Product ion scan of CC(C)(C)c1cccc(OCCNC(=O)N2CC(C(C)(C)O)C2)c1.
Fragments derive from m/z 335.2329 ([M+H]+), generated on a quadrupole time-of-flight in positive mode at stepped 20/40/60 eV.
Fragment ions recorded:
95.050   9 "C6H7O+"; 98.097   10 "C6H12N+"; 99.056   36 "C4H7N2O+"; 113.060   9 "C6H9O2+"; 116.108   20 "C6H14NO+"; 185.129   56 "C9H17N2O2+"; 317.223   8 "C19H29N2O2+"; 335.234   100 "C19H31N2O3+"
CCS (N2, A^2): 194.1
